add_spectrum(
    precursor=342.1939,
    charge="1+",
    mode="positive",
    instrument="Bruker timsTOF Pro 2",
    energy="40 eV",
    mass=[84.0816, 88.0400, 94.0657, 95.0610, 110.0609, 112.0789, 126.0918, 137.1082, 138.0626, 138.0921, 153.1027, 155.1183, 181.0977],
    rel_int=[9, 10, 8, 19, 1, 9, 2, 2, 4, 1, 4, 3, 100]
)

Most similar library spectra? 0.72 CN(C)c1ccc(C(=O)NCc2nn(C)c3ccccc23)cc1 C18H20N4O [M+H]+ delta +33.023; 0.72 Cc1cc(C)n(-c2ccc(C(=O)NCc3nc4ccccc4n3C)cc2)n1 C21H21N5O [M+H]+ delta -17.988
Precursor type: [M+H]+
Formulas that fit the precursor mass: C13H26F3N5S (+1.5 ppm), C18H23N5O2 (+4.2 ppm), C23H23N3 (-7.5 ppm); 30 CHNOPSFCl formulas within 10 ppm
Candidate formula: C18H23N5O2
Are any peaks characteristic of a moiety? 84.0816 = tetrahydropyridinium (piperidine type)
Candidate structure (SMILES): O=C(NCCn1cccn1)C1CCCN(C(=O)Nc2ccccc2)C1
